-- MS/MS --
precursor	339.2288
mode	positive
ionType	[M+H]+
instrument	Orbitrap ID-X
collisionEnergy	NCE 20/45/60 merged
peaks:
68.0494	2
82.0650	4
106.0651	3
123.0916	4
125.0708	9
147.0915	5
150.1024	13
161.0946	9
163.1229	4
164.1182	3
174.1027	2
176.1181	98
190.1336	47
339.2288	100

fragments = 190.1336 C11H16N3+, 176.1181 C10H14N3+, 164.1182 C9H14N3+, 163.1229 C10H15N2+, 161.0946 C9H11N3+, 150.1024 C8H12N3+, 147.0915 C9H11N2+
formula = C19H26N6
rdbe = 10
groups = aniline nitrogen, piperazine, pyrimidine
smiles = Cc1cc(C)nc(N2CCN(c3nc(C4CC4)nc(C)c3C)CC2)n1
name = 2-cyclopropyl-4-[4-(4,6-dimethylpyrimidin-2-yl)piperazin-1-yl]-5,6-dimethylpyrimidine
